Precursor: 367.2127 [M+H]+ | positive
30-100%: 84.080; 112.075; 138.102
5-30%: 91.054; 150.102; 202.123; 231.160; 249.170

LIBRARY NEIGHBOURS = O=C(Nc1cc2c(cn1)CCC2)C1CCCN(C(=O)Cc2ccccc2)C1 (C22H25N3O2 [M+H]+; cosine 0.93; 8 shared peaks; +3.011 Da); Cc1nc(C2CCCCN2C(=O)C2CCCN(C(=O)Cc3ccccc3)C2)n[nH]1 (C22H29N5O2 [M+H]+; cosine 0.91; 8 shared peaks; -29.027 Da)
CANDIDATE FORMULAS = C17H31FO7 (+0.1 ppm), C21H26N4O2 (-0.4 ppm), C11H24F2N10O2 (+0.7 ppm), C18H27FN4O3 (-3.5 ppm), C19H31N2O3P (-4.9 ppm); 20 CHNOPSFCl formulas within 5 ppm
FORMULA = C21H26N4O2
FRAGMENTS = 150.102 C8H12N3+; 138.102 C7H12N3+; 112.075 C6H10NO+; 91.054 C7H7+; 84.080 C5H10N+
DIAGNOSTIC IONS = 91.054 = benzyl/tropylium, 84.080 = tetrahydropyridinium (piperidine type)
SMILES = N1(C(=O)Cc2ccccc2)CCCC(C(=O)Nc2c3c(nn2C)CCC3)C1
INSTRUMENT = Orbitrap ID-X
COLLISION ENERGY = NCE 45
